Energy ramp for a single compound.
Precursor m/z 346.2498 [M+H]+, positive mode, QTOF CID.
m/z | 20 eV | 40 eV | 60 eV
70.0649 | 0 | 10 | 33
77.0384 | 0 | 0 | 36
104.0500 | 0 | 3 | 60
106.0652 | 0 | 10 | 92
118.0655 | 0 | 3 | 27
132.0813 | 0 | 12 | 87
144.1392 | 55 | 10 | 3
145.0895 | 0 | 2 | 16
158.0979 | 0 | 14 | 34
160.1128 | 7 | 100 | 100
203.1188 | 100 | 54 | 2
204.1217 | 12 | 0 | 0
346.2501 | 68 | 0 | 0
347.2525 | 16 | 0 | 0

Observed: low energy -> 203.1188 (C12H15N2O+) base peak; high energy -> 160.1128 (C11H14N+) base peak.
Fragments: 203.1188 C12H15N2O+, 160.1128 C11H14N+, 158.0979 C11H12N+, 145.0895 C10H11N+, 144.1392 C8H18NO+, 132.0813 C9H10N+, 118.0655 C8H8N+, 106.0652 C7H8N+
Formula: C20H31N3O2
Smiles: CC(C)COC1CCN(C(=O)NC2CCN(c3ccccc3)CC2)C1
Name: 3-(2-methylpropoxy)-N-(1-phenylpiperidin-4-yl)pyrrolidine-1-carboxamide
